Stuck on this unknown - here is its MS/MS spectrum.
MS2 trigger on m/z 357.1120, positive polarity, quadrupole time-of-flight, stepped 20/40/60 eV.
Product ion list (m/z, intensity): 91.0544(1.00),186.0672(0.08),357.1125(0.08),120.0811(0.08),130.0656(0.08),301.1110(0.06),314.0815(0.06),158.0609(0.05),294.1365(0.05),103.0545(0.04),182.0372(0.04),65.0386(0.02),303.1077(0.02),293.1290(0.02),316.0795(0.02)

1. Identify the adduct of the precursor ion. [M+H]+
2. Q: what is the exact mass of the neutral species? 356.1040
3. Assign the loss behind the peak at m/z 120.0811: C10H8ClN3O2
4. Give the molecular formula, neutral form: C18H17ClN4O2
5. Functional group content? amide; methoxy; benzene ring; aryl chloride
6. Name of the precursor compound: 1-benzyl-N-(4-chloro-2-methoxy-5-methylphenyl)-1H-1,2,3-triazole-4-carboxamide
7. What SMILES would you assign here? COc1cc(Cl)c(C)cc1NC(=O)c1cn(Cc2ccccc2)nn1
